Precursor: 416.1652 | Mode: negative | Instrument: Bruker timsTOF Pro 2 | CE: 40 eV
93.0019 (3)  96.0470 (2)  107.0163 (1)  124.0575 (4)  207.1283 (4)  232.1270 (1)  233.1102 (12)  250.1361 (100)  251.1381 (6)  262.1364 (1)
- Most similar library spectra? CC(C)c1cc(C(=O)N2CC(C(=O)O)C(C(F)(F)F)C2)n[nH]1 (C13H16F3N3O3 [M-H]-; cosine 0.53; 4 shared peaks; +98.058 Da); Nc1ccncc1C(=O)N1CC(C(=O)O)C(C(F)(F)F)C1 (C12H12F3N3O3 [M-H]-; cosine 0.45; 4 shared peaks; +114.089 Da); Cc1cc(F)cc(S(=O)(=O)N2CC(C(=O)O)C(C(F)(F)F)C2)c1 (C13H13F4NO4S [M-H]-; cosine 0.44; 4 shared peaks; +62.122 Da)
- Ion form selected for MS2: [M+HCOO]-
- Theoretical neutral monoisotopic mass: 371.1679
- Molecular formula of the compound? C17H26FN3O3S
- Which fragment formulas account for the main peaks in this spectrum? 250.1361 C13H17FN3O-; 233.1102 C13H14FN2O-; 207.1283 C12H16FN2-
- Neutral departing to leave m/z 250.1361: C5H10O4S
- Total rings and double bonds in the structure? 6
- Record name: 3-[2-(ethanesulfonyl)ethyl]-1-[1-(4-fluoro-2-methylphenyl)piperidin-3-yl]urea
- Deduced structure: CCS(=O)(=O)CCNC(=O)NC1CCCN(c2ccc(F)cc2C)C1
